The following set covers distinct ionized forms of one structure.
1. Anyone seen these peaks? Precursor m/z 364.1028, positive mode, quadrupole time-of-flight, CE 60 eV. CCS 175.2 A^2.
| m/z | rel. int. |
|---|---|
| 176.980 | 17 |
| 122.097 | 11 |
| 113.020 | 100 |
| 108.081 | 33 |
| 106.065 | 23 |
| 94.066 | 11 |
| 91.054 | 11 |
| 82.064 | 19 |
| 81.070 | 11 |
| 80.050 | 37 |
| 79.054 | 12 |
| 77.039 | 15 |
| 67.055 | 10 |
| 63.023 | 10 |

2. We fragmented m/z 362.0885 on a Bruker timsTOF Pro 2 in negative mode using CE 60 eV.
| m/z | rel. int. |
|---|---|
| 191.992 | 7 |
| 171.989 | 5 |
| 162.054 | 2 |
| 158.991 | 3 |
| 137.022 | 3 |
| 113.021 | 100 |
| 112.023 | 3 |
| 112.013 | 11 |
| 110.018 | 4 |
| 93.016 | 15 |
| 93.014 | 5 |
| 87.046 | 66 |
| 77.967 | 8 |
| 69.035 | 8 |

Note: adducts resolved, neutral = 363.0955 from 364.1028 as [M+H]+, 363.0958 from 362.0885 as [M-H]-.
FORMULA: C15H19F2NO5S
FRAGMENTS: from the [M-H]- precursor, 113.021 C6H3F2-; 112.013 C6H2F2-; 87.046 C4H7O2-; 77.967 NO2S-; 69.035 C4H5O-
SMILES: CC(C)(C(=O)O)C1(O)CCN(S(=O)(=O)c2cccc(F)c2F)CC1
